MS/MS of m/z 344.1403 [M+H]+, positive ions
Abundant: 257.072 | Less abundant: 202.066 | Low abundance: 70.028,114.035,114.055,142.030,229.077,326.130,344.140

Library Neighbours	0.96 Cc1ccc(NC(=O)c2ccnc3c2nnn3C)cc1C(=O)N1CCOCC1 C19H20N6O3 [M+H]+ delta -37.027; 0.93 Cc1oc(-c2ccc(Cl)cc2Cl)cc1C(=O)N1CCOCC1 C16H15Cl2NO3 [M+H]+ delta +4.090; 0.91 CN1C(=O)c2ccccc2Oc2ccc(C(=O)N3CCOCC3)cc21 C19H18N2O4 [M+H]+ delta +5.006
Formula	C18H18FN3O3
Fragments	257.072 C14H10FN2O2+
Smiles	Cc1ccc(NC(=O)c2ccc(F)cn2)cc1C(=O)N1CCOCC1
Instrument	Orbitrap ID-X
Collision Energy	NCE 30%
